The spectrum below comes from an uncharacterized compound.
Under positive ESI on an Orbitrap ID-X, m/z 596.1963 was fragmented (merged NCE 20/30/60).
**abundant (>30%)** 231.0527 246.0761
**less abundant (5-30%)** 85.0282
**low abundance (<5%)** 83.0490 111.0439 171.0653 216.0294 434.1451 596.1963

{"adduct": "[M+H]+", "formula": "C27H33NO14", "smiles": "COc1c2ccoc2nc2c(OC)c(OC3OC(C)C(O)C(OC4OC(CO)C(O)C(O)C4O)C3OC(C)=O)ccc12", "name": "Haplosidine", "main_genus": "Haplophyllum"}
